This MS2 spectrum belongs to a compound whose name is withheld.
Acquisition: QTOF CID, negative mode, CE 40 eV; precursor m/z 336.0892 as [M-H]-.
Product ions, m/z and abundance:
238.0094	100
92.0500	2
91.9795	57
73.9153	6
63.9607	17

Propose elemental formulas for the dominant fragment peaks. 91.9795 CH2NO2S-; 63.9607 O2S-. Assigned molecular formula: C14H18F3NO3S. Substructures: alcohol, sulfonamide, benzene ring, trifluoromethyl. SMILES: O=S(=O)(Cc1cccc(C(F)(F)F)c1)NCC1(O)CCCC1. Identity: N-[(1-hydroxycyclopentyl)methyl]-1-[3-(trifluoromethyl)phenyl]methanesulfonamide.
